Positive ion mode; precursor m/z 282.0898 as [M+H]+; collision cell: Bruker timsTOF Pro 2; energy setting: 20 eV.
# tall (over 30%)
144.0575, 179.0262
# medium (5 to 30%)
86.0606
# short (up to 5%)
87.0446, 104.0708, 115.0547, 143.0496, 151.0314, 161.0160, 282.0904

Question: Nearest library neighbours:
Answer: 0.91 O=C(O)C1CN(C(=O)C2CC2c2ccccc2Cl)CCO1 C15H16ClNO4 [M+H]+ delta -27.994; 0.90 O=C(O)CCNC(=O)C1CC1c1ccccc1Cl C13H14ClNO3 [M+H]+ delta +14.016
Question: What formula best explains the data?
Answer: C14H16ClNO3
Question: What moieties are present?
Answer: carboxylic acid, amide, benzene ring, aryl chloride
Question: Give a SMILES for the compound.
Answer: O=C(O)CCCNC(=O)C1CC1c1ccccc1Cl
